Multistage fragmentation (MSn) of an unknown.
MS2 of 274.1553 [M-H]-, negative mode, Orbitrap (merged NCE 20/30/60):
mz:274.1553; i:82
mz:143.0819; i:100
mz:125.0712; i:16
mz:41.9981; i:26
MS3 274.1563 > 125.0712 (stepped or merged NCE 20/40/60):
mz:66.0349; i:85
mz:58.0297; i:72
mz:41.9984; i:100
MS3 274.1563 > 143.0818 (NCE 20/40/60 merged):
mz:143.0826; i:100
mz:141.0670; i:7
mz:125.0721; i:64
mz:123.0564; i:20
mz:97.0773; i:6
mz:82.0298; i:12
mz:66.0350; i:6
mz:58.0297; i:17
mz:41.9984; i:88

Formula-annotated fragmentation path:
C15H20N3O2- -(C9H11NO)-> C6H9N2O-
C15H20N3O2- -(C9H9N)-> C6H11N2O2-
- Top-ranked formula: C15H21N3O2
- What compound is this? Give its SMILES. OC1CNCC1CC(=O)NCc1cncc2c1CCC2
